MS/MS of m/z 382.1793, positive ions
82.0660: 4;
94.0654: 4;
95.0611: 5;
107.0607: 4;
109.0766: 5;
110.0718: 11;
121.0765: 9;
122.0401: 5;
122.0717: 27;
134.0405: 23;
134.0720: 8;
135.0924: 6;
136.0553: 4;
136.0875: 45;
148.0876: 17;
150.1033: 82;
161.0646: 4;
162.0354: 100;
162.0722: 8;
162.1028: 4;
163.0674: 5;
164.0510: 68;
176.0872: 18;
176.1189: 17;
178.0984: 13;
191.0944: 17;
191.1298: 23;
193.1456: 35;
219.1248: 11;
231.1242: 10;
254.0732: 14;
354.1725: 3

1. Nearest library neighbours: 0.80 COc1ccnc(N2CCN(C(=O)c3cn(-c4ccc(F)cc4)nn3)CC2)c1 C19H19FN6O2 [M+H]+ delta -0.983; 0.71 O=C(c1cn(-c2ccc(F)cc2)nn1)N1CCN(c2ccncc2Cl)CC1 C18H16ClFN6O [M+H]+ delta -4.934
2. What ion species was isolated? [M+H]+
3. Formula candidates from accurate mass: C19H20FN7O (+1.8 ppm), C12H25FN7O4P (+8.0 ppm), C11H21F2N9O4 (+9.4 ppm); 73 CHNOPSFCl formulas within 10 ppm
4. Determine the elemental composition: C19H20FN7O
5. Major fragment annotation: 254.0732 C14H9FN3O+, 191.0944 C9H11N4O+, 136.0875 C7H10N3+, 122.0717 C6H8N3+, 110.0718 C5H8N3+
6. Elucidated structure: Cc1ccc(N2CCCN(C(=O)c3cn(-c4ccc(F)cc4)nn3)CC2)nn1
7. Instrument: Bruker timsTOF Pro 2
8. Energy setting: 40 eV
9. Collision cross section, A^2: 189.4
